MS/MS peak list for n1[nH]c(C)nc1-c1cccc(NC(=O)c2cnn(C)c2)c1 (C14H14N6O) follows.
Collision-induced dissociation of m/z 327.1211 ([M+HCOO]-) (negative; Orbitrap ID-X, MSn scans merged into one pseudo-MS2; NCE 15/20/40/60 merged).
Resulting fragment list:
abundant [>30%]: 281.115 [C14H13N6O-]; 199.062 [C10H7N4O-]; 173.083 [C9H9N4-]. less abundant [5-30%]: 81.046 [C4H5N2-]; 41.998 [CNO-]; 156.057 [C9H6N3-]; 156.033. low abundance [<5%]: 115.030; 130.054.
